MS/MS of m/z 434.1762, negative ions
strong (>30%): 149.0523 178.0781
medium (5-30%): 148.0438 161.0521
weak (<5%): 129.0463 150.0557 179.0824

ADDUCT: [M+Cl]-
CANDIDATE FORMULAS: C13H27F6N5O2 (-0.2 ppm), C21H26FN5O2 (-0.6 ppm), C20H33NO5S (-2.9 ppm); 62 CHNOPSFCl formulas within 10 ppm
FORMULA: C21H26FN5O2
FRAGMENTS: 178.0781 C9H9FN3-; 161.0521 C9H6FN2-; 149.0523 C8H6FN2-; 148.0438 C8H5FN2-
RDBE: 11
GROUPS: amide; benzene ring; imidazole; pyrazole; aryl fluoride
SMILES: CC(C)n1nccc1C1OCCCC1C(=O)NCCc1nc2cc(F)ccc2[nH]1
NAME: (2R,3R)-N-[2-(5-fluoro-1H-1,3-benzodiazol-2-yl)ethyl]-2-[1-(propan-2-yl)-1H-pyrazol-5-yl]oxane-3-carboxamide
INSTRUMENT: Bruker timsTOF Pro 2
COLLISION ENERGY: 60 eV
CCS: 287.2
